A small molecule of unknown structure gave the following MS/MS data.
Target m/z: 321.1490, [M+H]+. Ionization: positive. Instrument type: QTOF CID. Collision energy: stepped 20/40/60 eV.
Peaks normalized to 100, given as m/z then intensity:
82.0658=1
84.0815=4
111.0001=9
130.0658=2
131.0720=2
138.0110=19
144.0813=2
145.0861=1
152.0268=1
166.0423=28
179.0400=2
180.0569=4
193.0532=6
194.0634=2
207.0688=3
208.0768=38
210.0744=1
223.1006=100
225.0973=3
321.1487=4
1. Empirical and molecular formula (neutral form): C16H21ClN4O
2. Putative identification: 4-(3-chlorophenyl)-1-[(5-ethyl-1,3,4-oxadiazol-2-yl)methyl]-2-methylpiperazine
3. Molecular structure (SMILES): CCc1nnc(CN2CCN(c3cccc(Cl)c3)CC2C)o1
